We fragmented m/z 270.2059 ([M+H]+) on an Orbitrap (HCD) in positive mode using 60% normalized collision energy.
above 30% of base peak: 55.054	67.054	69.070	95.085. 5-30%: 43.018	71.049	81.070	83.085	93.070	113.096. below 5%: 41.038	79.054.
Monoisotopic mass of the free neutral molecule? 269.1991. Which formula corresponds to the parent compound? C15H27NO3. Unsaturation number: 3. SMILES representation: CC(NC(=O)CC1(O)CCCCC1)C1CCOCC1. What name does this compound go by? 2-(1-hydroxycyclohexyl)-N-[1-(oxan-4-yl)ethyl]acetamide.
